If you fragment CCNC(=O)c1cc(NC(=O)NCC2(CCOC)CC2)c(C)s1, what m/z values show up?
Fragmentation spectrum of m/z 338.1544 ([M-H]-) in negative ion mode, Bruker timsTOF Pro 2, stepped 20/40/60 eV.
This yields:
strong (>30%): 183.0597
medium (5-30%): 338.1551 130.0339 85.0116
weak (<5%): 112.0233
